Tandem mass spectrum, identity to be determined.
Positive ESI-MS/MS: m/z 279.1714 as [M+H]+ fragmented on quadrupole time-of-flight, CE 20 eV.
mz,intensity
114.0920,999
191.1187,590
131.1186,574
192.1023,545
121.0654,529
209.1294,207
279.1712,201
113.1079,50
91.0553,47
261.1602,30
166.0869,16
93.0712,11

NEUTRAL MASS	278.1630
NEUTRAL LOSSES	C4H8O2 (C4H8O2) to 191.1187
FORMULA	C15H22N2O3
GROUPS	amide, methoxy, benzene ring
SMILES	COc1ccccc1CC(=O)NCCNC(=O)C(C)C
